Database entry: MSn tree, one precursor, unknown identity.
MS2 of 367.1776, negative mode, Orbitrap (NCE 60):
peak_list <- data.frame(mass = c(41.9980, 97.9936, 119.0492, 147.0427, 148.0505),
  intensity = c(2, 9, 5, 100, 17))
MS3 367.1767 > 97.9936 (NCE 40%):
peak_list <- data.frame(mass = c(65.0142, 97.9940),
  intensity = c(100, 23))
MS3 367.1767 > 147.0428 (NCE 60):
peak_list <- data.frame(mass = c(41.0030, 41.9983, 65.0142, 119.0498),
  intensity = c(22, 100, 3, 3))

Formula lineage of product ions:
C20H23N4O3- -(C13H18NO2)-> C7H5N3O-
1. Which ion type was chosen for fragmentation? [M-H]-
2. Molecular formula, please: C20H24N4O3
3. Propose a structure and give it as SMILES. CC(C)(C)NC(=O)COc1ccc(CNc2ccc3[nH]c(=O)[nH]c3c2)cc1
